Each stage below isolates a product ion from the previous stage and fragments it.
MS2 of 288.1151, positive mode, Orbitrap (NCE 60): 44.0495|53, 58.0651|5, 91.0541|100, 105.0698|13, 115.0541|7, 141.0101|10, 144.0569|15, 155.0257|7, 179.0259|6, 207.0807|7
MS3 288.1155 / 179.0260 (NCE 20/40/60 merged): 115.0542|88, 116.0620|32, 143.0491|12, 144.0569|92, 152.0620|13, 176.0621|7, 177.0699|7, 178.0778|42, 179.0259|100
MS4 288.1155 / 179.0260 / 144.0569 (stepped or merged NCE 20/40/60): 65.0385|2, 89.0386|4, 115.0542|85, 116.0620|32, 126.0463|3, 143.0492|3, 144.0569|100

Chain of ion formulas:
C17H19ClNO+, minus C7H11N gives C10H8ClO+, minus Cl gives C10H8O+
Anyone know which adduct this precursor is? [M+H]+. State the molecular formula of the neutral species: C17H18ClNO. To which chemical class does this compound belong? Organoheterocyclic compounds > Benzazepines. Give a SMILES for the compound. CN1CCc2cc(Cl)c(O)cc2C(c2ccccc2)C1. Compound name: UNII-UGT5535REQ.
